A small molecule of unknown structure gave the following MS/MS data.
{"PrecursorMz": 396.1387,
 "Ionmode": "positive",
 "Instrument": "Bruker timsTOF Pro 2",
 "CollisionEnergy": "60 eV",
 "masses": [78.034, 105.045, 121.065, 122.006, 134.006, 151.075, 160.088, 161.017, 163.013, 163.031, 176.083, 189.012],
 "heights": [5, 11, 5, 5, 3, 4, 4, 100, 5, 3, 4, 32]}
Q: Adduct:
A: [M+H]+
Q: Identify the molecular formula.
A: C21H21N3O3S
Q: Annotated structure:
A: COc1cc(OC)cc(C2CCN(C(=O)c3cnc(-c4ccccn4)s3)C2)c1
